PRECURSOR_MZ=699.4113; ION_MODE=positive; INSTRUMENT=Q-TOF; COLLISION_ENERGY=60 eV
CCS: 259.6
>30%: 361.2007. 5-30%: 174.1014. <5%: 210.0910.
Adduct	[2M+Na]+
Neutral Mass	338.2107
Formula	C20H26N4O
Fragments	361.2007 C20H26N4NaO+
Smiles	O=C(NCC1(Cc2ccccc2)CC1)N1CCC(n2cccn2)CC1
